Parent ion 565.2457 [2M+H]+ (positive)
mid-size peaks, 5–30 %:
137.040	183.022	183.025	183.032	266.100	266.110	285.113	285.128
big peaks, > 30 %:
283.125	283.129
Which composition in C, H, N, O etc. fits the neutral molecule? C14H19FN2OS. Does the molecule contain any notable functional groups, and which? amide, primary amine, thioether, benzene ring, pyrrolidine, aryl fluoride. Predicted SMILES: CSCc1cc(C(=O)N2CCC(CN)C2)ccc1F. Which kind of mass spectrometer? Bruker timsTOF Pro 2. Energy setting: 40 eV. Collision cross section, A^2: 228.7.
